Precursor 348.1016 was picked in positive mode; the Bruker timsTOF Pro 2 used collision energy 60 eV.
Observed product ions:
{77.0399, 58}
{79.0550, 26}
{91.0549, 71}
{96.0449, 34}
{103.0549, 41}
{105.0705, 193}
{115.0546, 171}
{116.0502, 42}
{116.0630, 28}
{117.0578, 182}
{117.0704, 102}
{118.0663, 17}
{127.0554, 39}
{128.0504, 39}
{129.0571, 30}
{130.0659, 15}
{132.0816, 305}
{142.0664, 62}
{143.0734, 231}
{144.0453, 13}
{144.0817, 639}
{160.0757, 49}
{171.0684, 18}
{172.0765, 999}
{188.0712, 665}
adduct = [M+H]+
formula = C16H17N3O4S
smiles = Cc1cnc(CNS(=O)(=O)c2cc3c4c(c2)CC(=O)N4CCC3)o1
